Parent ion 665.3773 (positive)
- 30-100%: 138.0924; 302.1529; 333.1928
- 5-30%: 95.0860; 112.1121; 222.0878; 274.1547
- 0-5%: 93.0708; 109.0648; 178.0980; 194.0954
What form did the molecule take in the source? [2M+H]+. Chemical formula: C17H24N4O3. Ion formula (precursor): C34H49N8O6+. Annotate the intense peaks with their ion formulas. 333.1928 C17H25N4O3+, 138.0924 C8H12NO+, 95.0860 C7H11+. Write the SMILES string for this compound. CN1C(=O)COC(C(=O)N2CCC3(CCC3)C2)C1c1cnn(C)c1. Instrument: Bruker timsTOF Pro 2. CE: 40 eV. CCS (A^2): 267.4.
